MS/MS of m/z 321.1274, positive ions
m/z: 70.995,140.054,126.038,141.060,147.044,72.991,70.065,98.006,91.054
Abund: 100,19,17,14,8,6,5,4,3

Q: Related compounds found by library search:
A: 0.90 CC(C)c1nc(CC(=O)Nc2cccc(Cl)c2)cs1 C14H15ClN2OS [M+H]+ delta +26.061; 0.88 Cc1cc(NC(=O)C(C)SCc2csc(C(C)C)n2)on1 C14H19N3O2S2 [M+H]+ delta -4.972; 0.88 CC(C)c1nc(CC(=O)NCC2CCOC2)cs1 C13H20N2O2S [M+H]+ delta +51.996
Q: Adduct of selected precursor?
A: [M+H]+
Q: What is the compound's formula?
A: C16H20N2O3S
Q: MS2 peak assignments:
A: 147.044 C9H7O2+, 141.060 C7H11NS+, 140.054 C7H10NS+, 126.038 C6H8NS+, 98.006 C4H4NS+
Q: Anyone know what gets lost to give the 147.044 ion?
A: C7H14N2OS
Q: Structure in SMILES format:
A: CC(Oc1ccc(OCc2csc(C(C)C)n2)cc1)C(N)=O
Q: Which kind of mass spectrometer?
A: Bruker timsTOF Pro 2
Q: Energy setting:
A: 60 eV
Q: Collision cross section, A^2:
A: 170.4
